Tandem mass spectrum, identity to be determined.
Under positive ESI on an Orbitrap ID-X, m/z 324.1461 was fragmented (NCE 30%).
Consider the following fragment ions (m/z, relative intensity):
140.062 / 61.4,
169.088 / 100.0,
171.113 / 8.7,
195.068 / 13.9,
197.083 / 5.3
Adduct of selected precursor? [M+H]+
Exact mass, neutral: 323.1394
Ion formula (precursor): C14H19FN5O3+
Propose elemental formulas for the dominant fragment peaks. 197.083 C8H10FN4O+, 195.068 C8H8FN4O+, 171.113 C8H15N2O2+, 169.088 C7H10FN4+, 140.062 C6H7FN3+
Formula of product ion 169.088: C7H10FN4+
Product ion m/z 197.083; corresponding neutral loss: C6H9NO2
Give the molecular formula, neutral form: C14H18FN5O3
Count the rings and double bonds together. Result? 8
Functional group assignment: lactam; urea; piperazine; pyrimidine; aryl fluoride
Putative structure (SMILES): O=C(NC1CCOCC1)N1CCN(c2ncc(F)cn2)C(=O)C1
